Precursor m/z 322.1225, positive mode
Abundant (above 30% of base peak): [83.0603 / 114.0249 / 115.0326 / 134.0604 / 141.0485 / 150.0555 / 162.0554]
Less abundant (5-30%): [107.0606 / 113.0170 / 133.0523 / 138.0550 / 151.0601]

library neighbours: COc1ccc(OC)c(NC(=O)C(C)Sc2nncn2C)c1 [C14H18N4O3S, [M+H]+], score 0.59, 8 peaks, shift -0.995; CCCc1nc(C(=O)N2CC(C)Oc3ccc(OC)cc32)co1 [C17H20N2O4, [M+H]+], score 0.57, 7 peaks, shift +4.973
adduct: [M+H]+
formula: C15H19N3O3S
fragments: 150.0555 C8H8NO2+; 141.0485 C6H9N2S+; 83.0603 C4H7N2+
smiles: COc1ccc(OC)c(NC(=O)C(C)Sc2nccn2C)c1
name: N-(2,5-dimethoxyphenyl)-2-[(1-methyl-1H-imidazol-2-yl)sulfanyl]propanamide
instrument: Bruker timsTOF Pro 2
collision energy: 60 eV
ccs: 178.5
